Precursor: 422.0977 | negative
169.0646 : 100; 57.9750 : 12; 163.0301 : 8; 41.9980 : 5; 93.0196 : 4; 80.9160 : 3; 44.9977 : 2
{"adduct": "[M-H]-", "neutral_mass": "423.1053", "formula": "C22H18FN3O3S", "fragments": "41.9980 CNO-", "groups": "amide; benzene ring; aryl fluoride", "name": "N-({2-[(biphenyl-2-yloxy)acetyl]hydrazinyl}carbonothioyl)-4-fluorobenzamide", "smiles": "O=C(COc1ccccc1-c1ccccc1)NNC(=S)NC(=O)c1ccc(F)cc1", "instrument": "Orbitrap ID-X", "collision_energy": "NCE 60"}
